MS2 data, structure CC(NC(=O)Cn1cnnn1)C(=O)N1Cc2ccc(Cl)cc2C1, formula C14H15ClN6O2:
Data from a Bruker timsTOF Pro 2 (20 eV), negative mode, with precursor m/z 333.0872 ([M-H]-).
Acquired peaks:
152.0468:100 305.0815:91 287.0708:57 98.0362:46 206.0379:22 245.0490:12 124.0519:7 333.0878:6
Collision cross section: 178.0
